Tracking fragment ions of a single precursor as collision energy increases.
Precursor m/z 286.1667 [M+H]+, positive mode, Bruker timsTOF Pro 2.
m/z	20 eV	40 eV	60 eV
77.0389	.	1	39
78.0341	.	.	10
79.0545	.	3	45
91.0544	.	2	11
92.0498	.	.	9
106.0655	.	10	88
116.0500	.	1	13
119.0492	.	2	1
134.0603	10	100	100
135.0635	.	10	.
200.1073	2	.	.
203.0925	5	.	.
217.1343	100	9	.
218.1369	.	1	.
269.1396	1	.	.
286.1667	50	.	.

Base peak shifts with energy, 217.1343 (C13H17N2O+) first, then 134.0603 (C8H8NO+) at the top of the ramp.
FORMULA	C15H19N5O
NAME	3-{[4-(1H-1,2,4-triazol-1-yl)piperidin-1-yl]methyl}benzamide
SMILES	NC(=O)c1cccc(CN2CCC(n3cncn3)CC2)c1
